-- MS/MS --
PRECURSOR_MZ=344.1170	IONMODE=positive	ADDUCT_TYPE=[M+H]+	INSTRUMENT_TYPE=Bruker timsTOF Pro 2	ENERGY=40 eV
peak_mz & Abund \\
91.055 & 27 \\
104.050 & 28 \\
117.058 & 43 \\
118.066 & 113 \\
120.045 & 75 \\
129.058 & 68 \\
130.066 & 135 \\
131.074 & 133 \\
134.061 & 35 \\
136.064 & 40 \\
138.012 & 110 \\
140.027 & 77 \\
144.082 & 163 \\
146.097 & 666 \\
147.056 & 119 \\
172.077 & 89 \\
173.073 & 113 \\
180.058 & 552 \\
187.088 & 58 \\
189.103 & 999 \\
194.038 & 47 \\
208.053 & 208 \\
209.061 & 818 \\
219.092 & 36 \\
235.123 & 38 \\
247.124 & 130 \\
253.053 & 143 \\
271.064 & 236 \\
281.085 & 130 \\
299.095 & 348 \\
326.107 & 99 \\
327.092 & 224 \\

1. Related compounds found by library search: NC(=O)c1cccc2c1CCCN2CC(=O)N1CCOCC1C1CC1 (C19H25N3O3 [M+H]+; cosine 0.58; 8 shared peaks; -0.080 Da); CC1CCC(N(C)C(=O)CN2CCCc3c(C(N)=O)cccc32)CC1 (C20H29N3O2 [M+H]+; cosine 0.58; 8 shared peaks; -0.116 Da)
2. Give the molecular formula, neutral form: C18H18ClN3O2
3. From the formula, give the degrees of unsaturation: 11
4. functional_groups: amide, lactam, aniline nitrogen, benzene ring, aryl chloride
5. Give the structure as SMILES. NC(=O)c1cccc(NC2CCCN(c3ccccc3Cl)C2=O)c1
